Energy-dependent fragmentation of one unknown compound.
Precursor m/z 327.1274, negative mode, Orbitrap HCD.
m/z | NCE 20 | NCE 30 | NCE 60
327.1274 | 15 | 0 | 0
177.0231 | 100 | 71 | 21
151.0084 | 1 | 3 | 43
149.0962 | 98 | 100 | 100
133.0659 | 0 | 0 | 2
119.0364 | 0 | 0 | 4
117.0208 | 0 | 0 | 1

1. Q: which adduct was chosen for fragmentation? [M-H]-
2. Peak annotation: 151.0084 C5H3N4S-
3. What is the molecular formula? C17H20N4OS
4. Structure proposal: Cc1ccc(C(C)C)c(OCCSc2ncnc3nc[nH]c23)c1
